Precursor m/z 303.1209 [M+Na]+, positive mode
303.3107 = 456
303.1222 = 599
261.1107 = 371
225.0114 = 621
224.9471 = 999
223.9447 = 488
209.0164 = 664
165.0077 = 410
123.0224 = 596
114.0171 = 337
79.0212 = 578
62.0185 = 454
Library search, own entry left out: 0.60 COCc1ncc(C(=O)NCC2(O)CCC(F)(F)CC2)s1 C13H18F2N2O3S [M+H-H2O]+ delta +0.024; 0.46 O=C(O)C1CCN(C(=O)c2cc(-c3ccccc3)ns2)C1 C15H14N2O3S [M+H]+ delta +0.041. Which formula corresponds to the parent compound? C15H20O5. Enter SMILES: C=C1C(=O)OC2OC3(C)CCC4C(C)CCC1C24OO3. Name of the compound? Artemisitene. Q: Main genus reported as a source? Artemisia. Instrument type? Orbitrap ID-X. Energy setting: NCE 20.
